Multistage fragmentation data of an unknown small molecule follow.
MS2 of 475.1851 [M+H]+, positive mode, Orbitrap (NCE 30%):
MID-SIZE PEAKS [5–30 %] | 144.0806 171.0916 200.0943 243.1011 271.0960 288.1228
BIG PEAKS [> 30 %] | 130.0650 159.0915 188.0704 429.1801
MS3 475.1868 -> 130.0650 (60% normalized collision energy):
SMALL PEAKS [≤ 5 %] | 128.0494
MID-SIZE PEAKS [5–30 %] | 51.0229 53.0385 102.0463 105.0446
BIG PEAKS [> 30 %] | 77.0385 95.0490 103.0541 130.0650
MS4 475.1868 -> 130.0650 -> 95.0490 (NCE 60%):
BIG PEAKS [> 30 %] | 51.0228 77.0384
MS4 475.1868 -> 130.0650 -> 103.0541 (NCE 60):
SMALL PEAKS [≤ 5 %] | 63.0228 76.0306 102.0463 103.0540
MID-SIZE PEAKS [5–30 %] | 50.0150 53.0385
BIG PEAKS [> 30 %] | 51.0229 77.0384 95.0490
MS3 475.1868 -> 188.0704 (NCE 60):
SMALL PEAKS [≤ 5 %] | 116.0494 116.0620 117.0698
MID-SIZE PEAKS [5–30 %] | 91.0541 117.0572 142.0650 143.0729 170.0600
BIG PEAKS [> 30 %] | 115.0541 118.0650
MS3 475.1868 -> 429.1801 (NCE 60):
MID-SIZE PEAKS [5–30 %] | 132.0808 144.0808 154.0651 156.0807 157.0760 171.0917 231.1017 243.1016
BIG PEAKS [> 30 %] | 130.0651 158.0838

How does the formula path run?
C27H27N2O6+ -(C18H19NO6)-> C9H8N+ -(CHN)-> C8H7+
C27H27N2O6+ -(C16H17NO4)-> C11H10NO2+
C27H27N2O6+ -(CH2O2)-> C26H25N2O4+
Which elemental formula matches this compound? C27H26N2O6
Inferred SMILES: Cc1cc(OCC(=O)NC(Cc2c[nH]c3ccccc23)C(=O)O)c2c3c(c(=O)oc2c1)CCCC3
Annotated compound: EiM07-17269
